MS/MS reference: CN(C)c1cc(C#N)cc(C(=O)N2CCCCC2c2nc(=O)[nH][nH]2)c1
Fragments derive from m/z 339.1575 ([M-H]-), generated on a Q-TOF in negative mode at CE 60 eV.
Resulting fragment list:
       m/z  Intensity
=====================
   88.0192         10
   94.0658          5
  115.0295        100
  129.0460         23
  130.0546         15
  137.0595          5
  145.0782         89
CCS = 183.9
